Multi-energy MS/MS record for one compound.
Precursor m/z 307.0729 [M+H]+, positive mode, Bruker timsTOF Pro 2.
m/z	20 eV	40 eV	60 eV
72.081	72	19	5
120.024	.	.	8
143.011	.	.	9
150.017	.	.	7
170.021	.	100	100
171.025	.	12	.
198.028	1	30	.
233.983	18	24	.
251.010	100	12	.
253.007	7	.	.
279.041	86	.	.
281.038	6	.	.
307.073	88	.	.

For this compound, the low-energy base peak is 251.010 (C8H6F3N2O2S+) and the high-energy base peak is 170.021 (C8H3F3N+).
fragments	279.041 C10H10F3N2O2S+, 251.010 C8H6F3N2O2S+, 233.983 C8H3F3NO2S+, 170.021 C8H3F3N+, 72.081 C4H10N+
formula	C12H13F3N2O2S
smiles	CCN(CC)S(=O)(=O)c1ccc(C(F)(F)F)cc1C#N
